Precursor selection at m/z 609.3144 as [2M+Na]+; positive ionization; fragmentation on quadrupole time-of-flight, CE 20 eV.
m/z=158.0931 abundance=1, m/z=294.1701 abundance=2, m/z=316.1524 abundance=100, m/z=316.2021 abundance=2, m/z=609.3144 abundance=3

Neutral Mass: 293.1627
Formula: C16H23NO4
Smiles: COc1ccc(CNC(=O)C2CCCOC2C)c(OC)c1
